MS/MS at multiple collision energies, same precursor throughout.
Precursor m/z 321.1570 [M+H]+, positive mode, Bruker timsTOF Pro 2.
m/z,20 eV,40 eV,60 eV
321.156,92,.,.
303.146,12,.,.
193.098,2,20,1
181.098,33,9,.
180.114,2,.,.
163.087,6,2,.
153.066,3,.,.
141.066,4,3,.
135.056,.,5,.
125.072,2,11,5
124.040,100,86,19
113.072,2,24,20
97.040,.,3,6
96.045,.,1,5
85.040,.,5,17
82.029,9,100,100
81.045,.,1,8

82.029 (C4H4NO+) becomes the base peak at high energy, while 124.040 (C6H6NO2+) holds that role at low energy.
Which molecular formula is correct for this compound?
C15H20N4O4
Structure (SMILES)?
CCn1cc(OC2COCC2NC(=O)c2c(C)noc2C)cn1
